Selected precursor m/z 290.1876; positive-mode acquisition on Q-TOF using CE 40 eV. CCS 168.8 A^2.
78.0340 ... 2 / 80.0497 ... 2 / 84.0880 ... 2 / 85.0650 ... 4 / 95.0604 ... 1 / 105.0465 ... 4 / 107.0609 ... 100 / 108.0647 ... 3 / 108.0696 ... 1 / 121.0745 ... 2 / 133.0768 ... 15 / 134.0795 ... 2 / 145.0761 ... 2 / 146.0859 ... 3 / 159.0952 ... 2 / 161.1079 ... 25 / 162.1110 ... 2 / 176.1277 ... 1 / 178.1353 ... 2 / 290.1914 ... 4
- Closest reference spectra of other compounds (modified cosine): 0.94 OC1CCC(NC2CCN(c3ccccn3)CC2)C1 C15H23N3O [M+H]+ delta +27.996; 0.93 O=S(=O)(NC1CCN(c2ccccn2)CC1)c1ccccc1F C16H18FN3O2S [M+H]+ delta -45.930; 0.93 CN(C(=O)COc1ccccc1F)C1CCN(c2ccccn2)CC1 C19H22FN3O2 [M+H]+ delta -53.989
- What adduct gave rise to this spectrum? [M+H]+
- Neutral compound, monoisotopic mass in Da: 289.1790
- Formulas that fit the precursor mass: C14H28NO3P (-1.2 ppm), C15H28ClNO2 (-1.8 ppm), C9H23N9S (+2.1 ppm), C16H23N3O2 (+4.5 ppm), C21H23N (-9.4 ppm); 12 CHNOPSFCl formulas within 10 ppm
- What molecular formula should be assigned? C16H23N3O2
- Deduced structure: C1CN(c2ccccn2)CCC1NC(=O)C1CCCOC1
